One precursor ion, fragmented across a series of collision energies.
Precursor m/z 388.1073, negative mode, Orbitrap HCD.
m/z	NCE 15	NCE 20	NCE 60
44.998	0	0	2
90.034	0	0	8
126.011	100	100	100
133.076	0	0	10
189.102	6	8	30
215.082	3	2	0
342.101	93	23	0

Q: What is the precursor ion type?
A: [M+HCOO]-
Q: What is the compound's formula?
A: C18H18ClN3O2
Q: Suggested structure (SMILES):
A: O=C(Nc1cccc(N2CCCCC2=O)c1)Nc1ccccc1Cl
